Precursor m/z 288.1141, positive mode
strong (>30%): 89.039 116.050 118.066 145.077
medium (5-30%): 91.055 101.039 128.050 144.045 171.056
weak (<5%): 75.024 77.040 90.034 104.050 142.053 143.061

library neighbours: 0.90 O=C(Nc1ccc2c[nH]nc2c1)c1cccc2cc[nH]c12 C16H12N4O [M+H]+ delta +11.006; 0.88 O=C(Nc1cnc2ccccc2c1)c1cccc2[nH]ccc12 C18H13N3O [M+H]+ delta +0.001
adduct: [M+H]+
formula: C18H13N3O
precursor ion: C18H14N3O+
groups: amide, benzene ring, pyridine, indole
smiles: O=C(Nc1cnc2ccccc2c1)c1cccc2cc[nH]c12
instrument: Bruker timsTOF Pro 2
collision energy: 60 eV
